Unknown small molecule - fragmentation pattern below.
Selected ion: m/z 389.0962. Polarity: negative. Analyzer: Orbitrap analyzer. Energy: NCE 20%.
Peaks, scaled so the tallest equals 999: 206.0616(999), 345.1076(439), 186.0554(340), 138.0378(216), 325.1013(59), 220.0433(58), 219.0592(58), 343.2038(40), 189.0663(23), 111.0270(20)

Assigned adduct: [M-H]-. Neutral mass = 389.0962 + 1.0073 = 390.1035 Da.
At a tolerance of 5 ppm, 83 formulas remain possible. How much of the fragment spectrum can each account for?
C12H16F2N8O3S +0.2 ppm, 79%
C14H22N4O5S2 +0.8 ppm, 79%
C19H19FN2O4S -3.8 ppm, 98%
Going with C19H19FN2O4S here - most fragments fit it, -3.8 ppm off, RDBE 11.
Going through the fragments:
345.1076 C18H18FN2O2S-, loss of carbon dioxide (CO2)
325.1013 C18H17N2O2S-, loss of CHFO2
220.0433 C11H10NO2S-, loss of C8H8FNO2
219.0592 C11H11N2OS-, loss of C8H7FO3
186.0554 C11H8NO2-, loss of C8H10FNO2S
138.0378 C7H8NS-, loss of C12H10FNO4
So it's O=C(CCC(=O)N1CCc2sccc2C1)NC(C(=O)O)c1ccccc1F, which fits C19H19FN2O4S.
